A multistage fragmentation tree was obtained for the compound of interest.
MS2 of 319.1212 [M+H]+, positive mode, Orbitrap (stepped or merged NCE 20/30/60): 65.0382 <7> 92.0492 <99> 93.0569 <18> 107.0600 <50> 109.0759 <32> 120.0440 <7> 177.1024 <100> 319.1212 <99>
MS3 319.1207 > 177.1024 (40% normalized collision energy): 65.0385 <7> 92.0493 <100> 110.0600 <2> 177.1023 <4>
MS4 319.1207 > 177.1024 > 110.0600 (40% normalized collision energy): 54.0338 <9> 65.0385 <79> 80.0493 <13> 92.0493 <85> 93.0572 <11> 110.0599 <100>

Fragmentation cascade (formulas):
C17H20ClN2O2+ -(C7H7ClO)-> C10H13N2O+
Formula	C17H19ClN2O2
Name	4-(4-chloro-2-methylphenoxy)-N-(pyridin-3-ylmethyl)butanamide
Smiles	C(CCC(=O)NCc1cccnc1)Oc1ccc(Cl)cc1C
